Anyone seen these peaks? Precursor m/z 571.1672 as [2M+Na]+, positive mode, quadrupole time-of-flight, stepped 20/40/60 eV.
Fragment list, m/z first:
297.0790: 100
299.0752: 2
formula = C13H14N4OS
fragments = 297.0790 C13H14N4NaOS+
